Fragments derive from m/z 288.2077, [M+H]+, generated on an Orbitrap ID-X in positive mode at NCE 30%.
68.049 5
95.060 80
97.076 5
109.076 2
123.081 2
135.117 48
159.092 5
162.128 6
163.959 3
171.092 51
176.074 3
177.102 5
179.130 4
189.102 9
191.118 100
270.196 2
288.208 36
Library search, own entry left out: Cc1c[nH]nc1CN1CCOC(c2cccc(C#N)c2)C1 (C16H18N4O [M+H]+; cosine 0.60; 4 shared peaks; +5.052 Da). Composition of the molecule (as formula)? C17H25N3O. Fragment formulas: 191.118 C11H15N2O+; 171.092 C11H11N2+; 95.060 C5H7N2+. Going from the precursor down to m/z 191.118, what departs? C6H11N. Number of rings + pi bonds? 7. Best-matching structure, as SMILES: OC1CC2CN(CC3CCCC3)Cc3cccnc3N2C1. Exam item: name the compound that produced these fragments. (4R,6S)-8-(cyclopentylmethyl)-2,8,14-triazatricyclo[8.4.0.0,2,6]tetradeca-1(14),10,12-trien-4-ol.
